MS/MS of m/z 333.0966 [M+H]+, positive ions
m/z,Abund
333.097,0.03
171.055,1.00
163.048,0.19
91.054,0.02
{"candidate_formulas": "C11H9FN10O2 (-0.2 ppm), C16H11F3N4O (+2.5 ppm), C9H19F2N4O3PS (+2.9 ppm), C10H13FN6O6 (+3.8 ppm), C16H19F3S2 (+3.9 ppm); 44 CHNOPSFCl formulas within 5 ppm", "formula": "C16H11F3N4O", "smiles": "Cc1nc(C(=O)Nc2cccc3ncccc23)cc(C(F)(F)F)n1", "instrument": "Orbitrap ID-X", "collision_energy": "NCE 45"}
